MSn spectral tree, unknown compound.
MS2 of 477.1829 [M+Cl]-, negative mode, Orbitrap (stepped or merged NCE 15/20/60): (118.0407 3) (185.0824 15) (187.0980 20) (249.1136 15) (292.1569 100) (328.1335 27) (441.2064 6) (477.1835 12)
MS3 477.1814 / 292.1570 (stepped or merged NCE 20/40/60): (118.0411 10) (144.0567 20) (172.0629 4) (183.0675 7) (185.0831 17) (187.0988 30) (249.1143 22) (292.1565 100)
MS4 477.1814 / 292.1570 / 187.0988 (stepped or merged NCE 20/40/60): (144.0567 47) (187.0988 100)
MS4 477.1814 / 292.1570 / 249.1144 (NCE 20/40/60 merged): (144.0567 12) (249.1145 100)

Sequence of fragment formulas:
C25H26ClN6O2-, minus C8H8ClNO2 gives C17H18N5-, minus C7H7N gives C10H11N4-
C25H26ClN6O2-, minus C8H8ClNO2 gives C17H18N5-, minus C2H5N gives C15H13N4-
Q: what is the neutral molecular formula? C25H26N6O2. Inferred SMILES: COc1ccc(NC(=O)N2CCC3(C2)Nc2cccnc2N=C3NCc2ccccc2)cc1.
